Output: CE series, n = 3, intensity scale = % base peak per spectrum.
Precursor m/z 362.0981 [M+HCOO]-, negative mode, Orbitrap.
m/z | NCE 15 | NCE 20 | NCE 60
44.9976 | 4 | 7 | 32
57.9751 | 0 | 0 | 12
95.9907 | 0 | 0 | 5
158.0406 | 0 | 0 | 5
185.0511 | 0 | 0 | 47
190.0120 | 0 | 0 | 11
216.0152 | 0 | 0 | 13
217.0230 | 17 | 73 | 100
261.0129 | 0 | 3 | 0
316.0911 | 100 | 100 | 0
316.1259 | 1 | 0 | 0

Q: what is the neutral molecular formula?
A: C16H16FN3OS
Q: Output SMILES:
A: CC(C)(C)NC(=O)c1csc2nc(-c3ccc(F)cc3)cn12
